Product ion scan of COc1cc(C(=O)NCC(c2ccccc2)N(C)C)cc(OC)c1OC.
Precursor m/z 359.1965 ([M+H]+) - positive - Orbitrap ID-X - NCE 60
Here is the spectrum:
79.054 | 7 <C6H7+>
81.033 | 3
81.070 | 4
95.049 | 2
96.057 | 3
109.065 | 6 <C7H9O+>
122.036 | 4 <C7H6O2+>
124.052 | 10 <C7H8O2+>
139.075 | 16 <C8H11O2+>
152.047 | 22 <C8H8O3+>
154.063 | 2 <C8H10O3+>
167.070 | 14 <C9H11O3+>
185.081 | 3
195.065 | 100 <C10H11O4+>
